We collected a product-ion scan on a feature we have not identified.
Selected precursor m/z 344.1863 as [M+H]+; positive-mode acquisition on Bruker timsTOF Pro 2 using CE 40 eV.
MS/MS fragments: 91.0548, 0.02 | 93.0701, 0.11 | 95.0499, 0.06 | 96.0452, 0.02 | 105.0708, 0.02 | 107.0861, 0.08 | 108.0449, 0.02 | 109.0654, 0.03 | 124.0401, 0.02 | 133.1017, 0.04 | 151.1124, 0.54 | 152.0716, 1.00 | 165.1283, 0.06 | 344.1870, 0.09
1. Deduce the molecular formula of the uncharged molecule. C20H25NO4
2. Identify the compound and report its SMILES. O=C(CC12CC3CC(CC(O)(C3)C1)C2)Nc1cccc2c1OCCO2
3. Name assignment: N-(2,3-dihydro-1,4-benzodioxin-5-yl)-2-(3-hydroxyadamantan-1-yl)acetamide
